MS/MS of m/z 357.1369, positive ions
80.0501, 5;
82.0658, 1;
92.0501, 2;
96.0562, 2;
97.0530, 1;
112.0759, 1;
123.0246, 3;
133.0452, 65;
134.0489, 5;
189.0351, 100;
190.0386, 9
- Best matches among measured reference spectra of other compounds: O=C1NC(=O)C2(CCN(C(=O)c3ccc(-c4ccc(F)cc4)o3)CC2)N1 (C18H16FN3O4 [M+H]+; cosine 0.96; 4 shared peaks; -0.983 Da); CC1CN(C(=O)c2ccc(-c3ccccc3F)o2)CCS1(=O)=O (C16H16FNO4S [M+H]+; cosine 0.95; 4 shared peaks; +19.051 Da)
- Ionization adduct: [M+H]+
- what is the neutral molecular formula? C18H17FN4O3
- Interpret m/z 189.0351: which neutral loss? C7H12N4O
- Give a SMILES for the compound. COC1CN(C(=O)c2ccc(-c3ccccc3F)o2)CC1c1c[nH]nn1
- Instrument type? Bruker timsTOF Pro 2
- Which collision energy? 40 eV
- Collision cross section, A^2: 185.1
